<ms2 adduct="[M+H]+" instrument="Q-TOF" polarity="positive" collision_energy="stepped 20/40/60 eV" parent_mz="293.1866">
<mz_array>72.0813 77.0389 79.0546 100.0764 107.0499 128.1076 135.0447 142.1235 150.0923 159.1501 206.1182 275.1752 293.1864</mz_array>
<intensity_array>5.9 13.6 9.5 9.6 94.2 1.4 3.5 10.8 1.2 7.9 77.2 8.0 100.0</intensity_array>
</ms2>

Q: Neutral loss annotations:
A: C4H9NO (morpholine) to 206.1182
Q: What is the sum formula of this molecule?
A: C16H24N2O3
Q: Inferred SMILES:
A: C(NC(=O)Cc1ccccc1O)C(C)CN1CCOCC1
Q: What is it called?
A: 2-(2-hydroxyphenyl)-N-[2-methyl-3-(morpholin-4-yl)propyl]acetamide
